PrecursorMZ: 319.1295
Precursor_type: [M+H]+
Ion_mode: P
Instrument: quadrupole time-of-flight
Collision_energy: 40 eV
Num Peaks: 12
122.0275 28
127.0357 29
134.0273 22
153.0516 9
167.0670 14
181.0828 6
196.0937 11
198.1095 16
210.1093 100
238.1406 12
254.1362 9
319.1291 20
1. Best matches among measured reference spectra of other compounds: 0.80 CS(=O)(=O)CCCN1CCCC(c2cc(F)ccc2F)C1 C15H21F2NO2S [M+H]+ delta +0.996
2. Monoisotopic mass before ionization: 318.1214
3. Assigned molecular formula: C14H20F2N2O2S
4. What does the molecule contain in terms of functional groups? tertiary amine; sulfonamide; benzene ring; piperidine; aryl fluoride
5. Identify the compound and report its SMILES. NS(=O)(=O)CCCN1CCCC(c2cc(F)ccc2F)C1
